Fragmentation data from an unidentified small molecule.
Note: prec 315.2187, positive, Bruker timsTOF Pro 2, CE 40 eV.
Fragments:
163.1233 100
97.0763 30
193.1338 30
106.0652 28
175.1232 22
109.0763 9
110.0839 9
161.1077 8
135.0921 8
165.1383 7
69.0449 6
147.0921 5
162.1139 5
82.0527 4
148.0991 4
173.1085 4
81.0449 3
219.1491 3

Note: [M+H]+ assumed; M = 315.2187 - 1.0073 = 314.2114 Da.
Neutral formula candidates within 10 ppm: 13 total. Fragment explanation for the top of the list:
C15H27FN4O2 -1.2 ppm, 85%
C18H26N4O +2.4 ppm, 97%
C16H31N2O2P -2.8 ppm, 85%
C11H23FN10 +7.3 ppm, 87%
C15H30N4OS -8.3 ppm, 83%
With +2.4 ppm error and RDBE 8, C18H26N4O fits the fragments better than the alternatives.
Fragment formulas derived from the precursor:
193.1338 C11H17N2O+, loss of C7H10N2
175.1232 C11H15N2+, loss of C7H12N2O
163.1233 C10H15N2+, loss of C8H12N2O
106.0652 C7H8N+, loss of C11H19N3O
97.0763 C5H9N2+, loss of C13H18N2O
Our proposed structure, CCn1ccnc1C(NCc1cccnc1C)C1CCOCC1, matches the formula C18H26N4O.
The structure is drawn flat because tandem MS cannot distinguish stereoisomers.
